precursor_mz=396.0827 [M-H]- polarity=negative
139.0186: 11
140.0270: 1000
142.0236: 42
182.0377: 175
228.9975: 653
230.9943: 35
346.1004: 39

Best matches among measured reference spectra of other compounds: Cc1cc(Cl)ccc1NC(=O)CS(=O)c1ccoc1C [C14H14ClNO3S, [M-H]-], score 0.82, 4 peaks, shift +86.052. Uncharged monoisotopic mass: 397.0903. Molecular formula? C22H20ClNO2S. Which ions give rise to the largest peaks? 228.9975 C9H8ClNO2S-; 182.0377 C9H9ClNO-; 140.0270 C7H7ClN-. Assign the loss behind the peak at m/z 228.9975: C13H11. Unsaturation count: 13. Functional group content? amide, benzene ring, aryl chloride. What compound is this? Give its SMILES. Cc1cc(Cl)ccc1NC(=O)CS(=O)C(c1ccccc1)c1ccccc1. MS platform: Bruker timsTOF Pro 2. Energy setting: 20 eV. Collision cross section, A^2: 205.6.
